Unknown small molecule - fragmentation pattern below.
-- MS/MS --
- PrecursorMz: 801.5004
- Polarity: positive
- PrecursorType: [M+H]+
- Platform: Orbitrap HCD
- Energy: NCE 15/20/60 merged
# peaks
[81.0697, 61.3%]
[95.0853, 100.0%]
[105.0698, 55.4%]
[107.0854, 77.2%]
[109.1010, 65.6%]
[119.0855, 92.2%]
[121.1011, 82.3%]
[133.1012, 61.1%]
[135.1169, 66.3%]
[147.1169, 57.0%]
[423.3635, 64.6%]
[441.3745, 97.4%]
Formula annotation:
C42H72O14
How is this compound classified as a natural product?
Terpenoids > Triterpenoids
Connectivity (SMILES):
CC(CCC(OC1OC(CO)C(O)C(O)C1O)C(C)(C)O)C1CCC2(C)C3CC=C4C(CCC(OC5OC(CO)C(O)C(O)C5O)C4(C)C)C3(C)C(O)CC12C
Annotated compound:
Mogroside IIe
Genus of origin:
Siraitia
